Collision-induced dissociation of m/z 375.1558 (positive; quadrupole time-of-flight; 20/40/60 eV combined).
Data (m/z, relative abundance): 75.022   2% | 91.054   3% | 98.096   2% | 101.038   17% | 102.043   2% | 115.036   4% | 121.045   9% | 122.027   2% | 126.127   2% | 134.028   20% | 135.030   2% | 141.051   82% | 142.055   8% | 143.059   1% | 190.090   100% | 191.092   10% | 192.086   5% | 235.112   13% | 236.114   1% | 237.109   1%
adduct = [M+H]+
neutral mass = 374.1476
precursor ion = C17H25F2N2O3S+
fragments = 190.090 C8H16NO2S+, 141.051 C8H7F2+, 134.028 C4H8NO2S+, 121.045 C8H6F+, 115.036 C6H5F2+, 101.038 C8H5+, 91.054 C7H7+
diagnostic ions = 91.054 = benzyl/tropylium
formula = C17H24F2N2O3S
rdbe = 6
groups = amide, sulfonamide, benzene ring, aryl fluoride
smiles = CCCCC(C(=O)NC(C)c1ccc(F)c(F)c1)N1CCCS1(=O)=O
